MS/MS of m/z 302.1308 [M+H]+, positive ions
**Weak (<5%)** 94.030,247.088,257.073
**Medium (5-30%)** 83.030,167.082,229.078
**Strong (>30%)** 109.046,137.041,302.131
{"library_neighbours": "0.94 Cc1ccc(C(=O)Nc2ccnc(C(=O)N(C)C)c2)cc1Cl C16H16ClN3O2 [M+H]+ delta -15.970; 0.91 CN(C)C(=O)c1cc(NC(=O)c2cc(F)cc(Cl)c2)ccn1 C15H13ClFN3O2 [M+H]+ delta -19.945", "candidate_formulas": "C10H24ClN3O3S (+2.8 ppm), C16H16FN3O2 (+2.9 ppm), C12H25Cl2NO3 (+7.9 ppm), C11H14F3N7 (-9.1 ppm); 32 CHNOPSFCl formulas within 10 ppm", "formula": "C16H16FN3O2", "smiles": "Cc1ccc(F)cc1C(=O)Nc1ccnc(C(=O)N(C)C)c1", "instrument": "Bruker timsTOF Pro 2", "collision_energy": "stepped 20/40/60 eV", "ccs": "173.1"}
